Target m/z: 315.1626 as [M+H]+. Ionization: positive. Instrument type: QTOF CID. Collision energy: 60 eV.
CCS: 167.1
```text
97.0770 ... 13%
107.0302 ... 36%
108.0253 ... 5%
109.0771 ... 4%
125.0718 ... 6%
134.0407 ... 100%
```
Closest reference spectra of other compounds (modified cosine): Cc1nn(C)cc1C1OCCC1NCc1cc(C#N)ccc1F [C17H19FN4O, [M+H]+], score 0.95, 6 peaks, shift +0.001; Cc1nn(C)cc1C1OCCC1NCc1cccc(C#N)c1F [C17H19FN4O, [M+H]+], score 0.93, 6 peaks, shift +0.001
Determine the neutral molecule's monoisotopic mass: 314.1543
Deduce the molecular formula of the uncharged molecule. C17H19FN4O
Key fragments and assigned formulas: 134.0407 C8H5FN+, 107.0302 C7H4F+, 97.0770 C5H9N2+
Best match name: 5-({[(2R,3S)-2-(1,3-dimethyl-1H-pyrazol-4-yl)oxolan-3-yl]amino}methyl)-2-fluorobenzonitrile
Enter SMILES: Cc1nn(C)cc1C1OCCC1NCc1ccc(F)c(C#N)c1
